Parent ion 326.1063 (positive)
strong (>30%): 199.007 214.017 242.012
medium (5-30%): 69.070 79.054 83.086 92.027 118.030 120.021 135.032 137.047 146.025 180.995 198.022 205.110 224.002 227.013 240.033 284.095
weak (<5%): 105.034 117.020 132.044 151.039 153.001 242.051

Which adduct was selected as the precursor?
[M+H]+
Composition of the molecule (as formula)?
C15H19NO5S
Detected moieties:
carboxylic acid; amide; sulfone; benzene ring
Elucidated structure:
CC(CC(=O)Nc1cc(C(=O)O)cc(S(C)(=O)=O)c1)C1CC1
Instrument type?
Bruker timsTOF Pro 2
Which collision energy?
40 eV
Collision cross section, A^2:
182.1
